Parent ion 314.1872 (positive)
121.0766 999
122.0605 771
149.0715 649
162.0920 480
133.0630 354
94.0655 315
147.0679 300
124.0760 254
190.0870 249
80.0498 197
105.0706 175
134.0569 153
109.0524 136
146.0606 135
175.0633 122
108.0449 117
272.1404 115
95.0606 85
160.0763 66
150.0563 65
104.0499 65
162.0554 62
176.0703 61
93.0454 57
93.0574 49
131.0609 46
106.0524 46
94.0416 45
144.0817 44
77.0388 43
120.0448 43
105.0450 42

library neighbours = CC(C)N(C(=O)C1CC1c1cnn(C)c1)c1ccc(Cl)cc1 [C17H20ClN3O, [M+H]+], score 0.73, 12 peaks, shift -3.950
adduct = [M+H]+
neutral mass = 313.1790
formula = C18H23N3O2
precursor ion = C18H24N3O2+
groups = amide, benzene ring, pyrazole
smiles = C1C(C(=O)N(C)c2ccc(OC(C)C)cc2)C1c1cnn(C)c1
instrument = Bruker timsTOF Pro 2
collision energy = 40 eV
ccs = 185.8
